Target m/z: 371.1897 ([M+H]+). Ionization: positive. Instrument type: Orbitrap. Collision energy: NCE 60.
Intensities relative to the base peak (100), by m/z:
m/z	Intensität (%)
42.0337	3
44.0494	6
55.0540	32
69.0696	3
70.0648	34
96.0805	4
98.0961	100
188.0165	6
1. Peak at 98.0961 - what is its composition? C6H12N+
2. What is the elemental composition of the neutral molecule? C20H26N4OS
3. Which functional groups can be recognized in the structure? amide; tertiary amine; pyridine; piperidine; piperazine; thiophene
4. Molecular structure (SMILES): CN1CCC(N2CCN(C(=O)c3ccc(-c4cccs4)nc3)CC2)CC1
5. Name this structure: 1-(1-METHYLPIPERIDIN-4-YL)-4-[6-(THIOPHEN-2-YL)PYRIDINE-3-CARBONYL]PIPERAZINE
